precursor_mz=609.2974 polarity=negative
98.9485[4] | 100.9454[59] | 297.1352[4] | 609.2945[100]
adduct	[M-H]-
candidate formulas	C37H42N2O6 (+0.6 ppm), C36H37F3N6 (+2.5 ppm), C18H46N10O11S (-3.5 ppm); 244 CHNOPSFCl formulas within 5 ppm
formula	C37H42N2O6
class	Isoquinolines and derivatives / Benzylisoquinolines
smiles	COc1cc2c(cc1OC)C(Cc1ccc(O)c(Oc3cc4c(cc3OC)CCN(C)C4Cc3ccc(O)cc3)c1)N(C)CC2
name	Liensinine
main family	Nelumbonaceae
instrument	Orbitrap ID-X
collision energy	NCE 20%
